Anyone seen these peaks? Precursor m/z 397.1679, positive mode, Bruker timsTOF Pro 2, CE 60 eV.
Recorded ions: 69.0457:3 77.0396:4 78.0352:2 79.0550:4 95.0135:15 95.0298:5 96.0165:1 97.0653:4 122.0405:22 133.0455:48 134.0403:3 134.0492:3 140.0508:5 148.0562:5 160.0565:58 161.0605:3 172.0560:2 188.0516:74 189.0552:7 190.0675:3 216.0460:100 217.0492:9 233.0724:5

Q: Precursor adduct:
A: [M+H]+
Q: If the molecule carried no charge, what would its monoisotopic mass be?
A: 396.1598
Q: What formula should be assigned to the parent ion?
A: C21H22FN4O3+
Q: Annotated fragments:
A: 233.0724 C12H10FN2O2+; 216.0460 C12H7FNO2+; 188.0516 C11H7FNO+; 160.0565 C10H7FN+; 97.0653 C6H9O+; 95.0298 C6H4F+; 69.0457 C3H5N2+
Q: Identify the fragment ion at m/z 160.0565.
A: C10H7FN+
Q: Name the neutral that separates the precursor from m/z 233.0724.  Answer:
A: C9H12N2O
Q: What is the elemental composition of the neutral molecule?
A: C21H21FN4O3
Q: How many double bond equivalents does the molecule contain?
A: 13
Q: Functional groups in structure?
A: amide; alcohol; benzene ring; pyridine; imidazole; aryl fluoride
Q: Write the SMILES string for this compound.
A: O=C(NC1CC(Cn2ccnc2)CC1O)c1ccc(Oc2ccc(F)cc2)nc1
